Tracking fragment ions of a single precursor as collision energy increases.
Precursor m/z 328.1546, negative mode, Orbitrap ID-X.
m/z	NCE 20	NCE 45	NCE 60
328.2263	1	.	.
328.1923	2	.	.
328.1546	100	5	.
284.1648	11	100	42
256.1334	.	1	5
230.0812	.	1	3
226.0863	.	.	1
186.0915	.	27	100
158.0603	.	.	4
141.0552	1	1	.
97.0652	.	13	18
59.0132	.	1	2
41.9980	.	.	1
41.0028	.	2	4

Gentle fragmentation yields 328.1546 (C19H22NO4-) as the main ion, while stronger fragmentation makes 186.0915 (C12H12NO-) the main ion.
Question: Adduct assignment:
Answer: [M-H]-
Question: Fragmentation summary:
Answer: 284.1648 C18H22NO2-; 186.0915 C12H12NO-; 97.0652 C6H9O-
Question: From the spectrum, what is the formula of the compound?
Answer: C19H23NO4
Question: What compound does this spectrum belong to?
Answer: 3,3-dimethyl-5-oxo-5-(6,7,8,9-tetrahydrodibenzo[b,d]furan-2-ylamino)pentanoic acid
Question: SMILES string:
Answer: CC(C)(CC(=O)O)CC(=O)Nc1ccc2oc3c(c2c1)CCCC3
